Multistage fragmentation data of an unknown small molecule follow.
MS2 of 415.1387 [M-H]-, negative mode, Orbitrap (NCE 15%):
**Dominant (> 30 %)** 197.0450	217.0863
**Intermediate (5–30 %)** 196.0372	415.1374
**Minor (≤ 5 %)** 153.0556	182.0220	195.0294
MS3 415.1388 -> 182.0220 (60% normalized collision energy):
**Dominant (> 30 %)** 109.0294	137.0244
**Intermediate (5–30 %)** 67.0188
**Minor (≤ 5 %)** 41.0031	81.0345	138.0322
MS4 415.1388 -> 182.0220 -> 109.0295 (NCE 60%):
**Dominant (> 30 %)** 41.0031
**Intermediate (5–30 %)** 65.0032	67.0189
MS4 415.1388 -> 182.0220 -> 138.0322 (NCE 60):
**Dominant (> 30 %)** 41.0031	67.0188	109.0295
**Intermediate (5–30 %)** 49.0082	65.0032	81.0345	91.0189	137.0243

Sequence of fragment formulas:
C22H23O8- -(C14H17O3)-> C8H6O5- -(C2HO3)-> C6H5O2-
C22H23O8- -(C14H17O3)-> C8H6O5- -(CO2)-> C7H6O3-
Question: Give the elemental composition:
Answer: C22H24O8
Question: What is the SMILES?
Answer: CC=CC1=CC2=C(CO1)C(=O)C(C)(O)C(OC(=O)c1c(O)cc(OC)c(O)c1C)C2
